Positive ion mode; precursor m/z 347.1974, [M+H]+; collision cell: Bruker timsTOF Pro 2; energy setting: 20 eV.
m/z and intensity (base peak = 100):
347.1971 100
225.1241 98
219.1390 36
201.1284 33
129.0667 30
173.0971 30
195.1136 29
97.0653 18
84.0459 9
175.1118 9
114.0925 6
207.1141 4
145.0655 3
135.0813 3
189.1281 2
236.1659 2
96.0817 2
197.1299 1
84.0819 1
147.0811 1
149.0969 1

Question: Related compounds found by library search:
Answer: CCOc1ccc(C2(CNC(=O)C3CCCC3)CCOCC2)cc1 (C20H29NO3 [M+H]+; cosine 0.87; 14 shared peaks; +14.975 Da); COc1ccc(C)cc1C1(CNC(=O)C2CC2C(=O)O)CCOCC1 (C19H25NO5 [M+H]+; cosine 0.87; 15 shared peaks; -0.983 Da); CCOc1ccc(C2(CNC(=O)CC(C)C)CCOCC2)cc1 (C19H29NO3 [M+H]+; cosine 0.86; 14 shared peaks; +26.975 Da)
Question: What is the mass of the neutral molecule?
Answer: 346.1893
Question: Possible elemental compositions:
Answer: C12H26N8O2S (+0.5 ppm), C19H26N2O4 (+2.5 ppm), C9H27FN8O3S (-2.8 ppm), C13H27N6O3P (+5.5 ppm), C20H27FN2S (+6.4 ppm); 39 CHNOPSFCl formulas within 10 ppm
Question: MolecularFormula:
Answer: C19H26N2O4
Question: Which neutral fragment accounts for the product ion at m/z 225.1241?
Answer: C8H10O
Question: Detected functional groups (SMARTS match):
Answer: amide, lactam, benzene ring
Question: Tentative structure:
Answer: CCOc1ccc(C2(CNC(=O)C3CCC(=O)N3)CCOCC2)cc1
